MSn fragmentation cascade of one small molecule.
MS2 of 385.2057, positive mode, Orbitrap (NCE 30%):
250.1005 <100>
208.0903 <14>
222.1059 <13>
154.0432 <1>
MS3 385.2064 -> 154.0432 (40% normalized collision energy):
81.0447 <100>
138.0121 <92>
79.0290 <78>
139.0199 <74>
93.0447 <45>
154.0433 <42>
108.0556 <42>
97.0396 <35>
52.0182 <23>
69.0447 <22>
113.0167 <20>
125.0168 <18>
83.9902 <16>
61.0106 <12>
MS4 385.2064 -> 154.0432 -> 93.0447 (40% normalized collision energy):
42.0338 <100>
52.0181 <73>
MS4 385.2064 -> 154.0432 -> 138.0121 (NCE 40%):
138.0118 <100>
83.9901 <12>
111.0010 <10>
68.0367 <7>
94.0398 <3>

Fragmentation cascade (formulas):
C21H29N4OS+ -(C15H21NO)-> C6H8N3S+ -(CH3NS)-> C5H5N2+
C21H29N4OS+ -(C15H21NO)-> C6H8N3S+ -(CH4)-> C5H4N3S+
Question: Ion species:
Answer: [M+H]+
Question: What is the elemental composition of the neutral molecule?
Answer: C21H28N4OS
Question: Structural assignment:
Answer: CCc1cccc(C)c1NC(=O)CSc1nccnc1N1CCCC(C)C1
